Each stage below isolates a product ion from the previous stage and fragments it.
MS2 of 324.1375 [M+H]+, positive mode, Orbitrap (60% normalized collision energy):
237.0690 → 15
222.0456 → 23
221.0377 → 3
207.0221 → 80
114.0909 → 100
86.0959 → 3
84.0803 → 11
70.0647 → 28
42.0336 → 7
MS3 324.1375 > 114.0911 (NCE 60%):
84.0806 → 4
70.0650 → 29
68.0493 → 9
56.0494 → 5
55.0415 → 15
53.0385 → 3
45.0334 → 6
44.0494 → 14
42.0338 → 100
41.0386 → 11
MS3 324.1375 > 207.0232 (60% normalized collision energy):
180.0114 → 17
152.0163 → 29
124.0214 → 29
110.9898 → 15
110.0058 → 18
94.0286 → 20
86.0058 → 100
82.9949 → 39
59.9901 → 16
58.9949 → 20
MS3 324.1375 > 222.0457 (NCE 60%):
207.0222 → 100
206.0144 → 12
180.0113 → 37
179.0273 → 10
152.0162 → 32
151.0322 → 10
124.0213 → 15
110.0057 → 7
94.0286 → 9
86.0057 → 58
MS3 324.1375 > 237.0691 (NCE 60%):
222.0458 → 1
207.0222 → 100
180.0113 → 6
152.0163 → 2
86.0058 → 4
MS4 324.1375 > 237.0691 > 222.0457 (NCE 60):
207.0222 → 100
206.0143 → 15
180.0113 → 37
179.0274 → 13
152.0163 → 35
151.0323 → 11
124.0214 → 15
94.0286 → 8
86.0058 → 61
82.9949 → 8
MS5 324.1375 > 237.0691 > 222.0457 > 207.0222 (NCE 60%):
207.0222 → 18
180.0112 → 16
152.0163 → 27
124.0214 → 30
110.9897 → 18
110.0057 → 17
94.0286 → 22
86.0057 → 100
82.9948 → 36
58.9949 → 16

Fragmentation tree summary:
C15H22N3O3S+ -(C9H10N2O2S)-> C6H12NO+
C15H22N3O3S+ -(C6H15NO)-> C9H7N2O2S+
C15H22N3O3S+ -(C5H12NO)-> C10H10N2O2S+
C15H22N3O3S+ -(C4H9NO)-> C11H13N2O2S+ -(CH3)-> C10H10N2O2S+ -(CH3)-> C9H7N2O2S+
FORMULA	C15H21N3O3S
SMILES	COc1ccc(OC)c2sc(NCCN3CCOCC3)nc12
